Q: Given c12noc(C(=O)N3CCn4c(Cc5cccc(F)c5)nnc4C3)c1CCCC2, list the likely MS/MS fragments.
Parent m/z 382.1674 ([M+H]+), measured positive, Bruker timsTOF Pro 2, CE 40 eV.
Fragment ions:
```text
190.078 [100]
231.105 [84]
150.056 [74]
382.168 [74]
193.098 [54]
233.120 [52]
165.103 [51]
205.101 [49]
109.045 [42]
354.173 [37]
136.057 [31]
204.094 [26]
122.060 [25]
124.076 [22]
177.103 [17]
94.066 [16]
```
Ion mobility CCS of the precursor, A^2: 198.2
